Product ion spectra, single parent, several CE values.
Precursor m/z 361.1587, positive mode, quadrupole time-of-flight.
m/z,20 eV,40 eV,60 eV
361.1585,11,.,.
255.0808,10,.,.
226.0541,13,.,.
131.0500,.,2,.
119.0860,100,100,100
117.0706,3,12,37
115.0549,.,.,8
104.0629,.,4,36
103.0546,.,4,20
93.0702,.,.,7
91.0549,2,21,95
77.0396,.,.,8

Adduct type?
[M+H]+
Write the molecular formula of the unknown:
C19H24N2O3S
What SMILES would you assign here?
CNS(=O)(=O)c1ccc(CCC(=O)NCc2ccc(CC)cc2)cc1
